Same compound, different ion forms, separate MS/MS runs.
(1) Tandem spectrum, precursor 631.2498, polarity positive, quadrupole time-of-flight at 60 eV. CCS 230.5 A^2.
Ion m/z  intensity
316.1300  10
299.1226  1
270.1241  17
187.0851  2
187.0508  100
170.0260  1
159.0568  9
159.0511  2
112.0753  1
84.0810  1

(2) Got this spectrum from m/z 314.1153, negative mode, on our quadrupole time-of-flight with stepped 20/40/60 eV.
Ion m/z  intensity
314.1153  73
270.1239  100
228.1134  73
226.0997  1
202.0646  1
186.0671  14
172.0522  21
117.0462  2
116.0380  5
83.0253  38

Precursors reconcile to 315.1213 from 631.2498 as [2M+H]+, 315.1226 from 314.1153 as [M-H]-.
Formula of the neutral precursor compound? C16H17N3O4
Main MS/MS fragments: from the [2M+H]+ precursor, 316.1300 C16H18N3O4+; 270.1241 C15H16N3O2+; 187.0508 C10H7N2O2+; 159.0568 C9H7N2O+
Write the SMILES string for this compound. Cc1nc(-c2cccc(C(=O)N3CCCC(C(=O)O)C3)c2)no1
Give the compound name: 1-[3-(5-methyl-1,2,4-oxadiazol-3-yl)benzoyl]piperidine-3-carboxylic acid
